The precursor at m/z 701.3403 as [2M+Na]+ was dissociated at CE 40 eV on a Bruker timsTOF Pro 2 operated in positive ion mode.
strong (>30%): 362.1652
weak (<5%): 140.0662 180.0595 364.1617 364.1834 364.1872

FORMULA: C17H23F2N3O2
PRECURSOR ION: C34H46F4N6NaO4+
RDBE: 7
GROUPS: aniline nitrogen; urea; benzene ring; pyrrolidine; aryl fluoride
SMILES: CC1CCOCCN1C(=O)NC1CCN(c2ccc(F)cc2F)C1
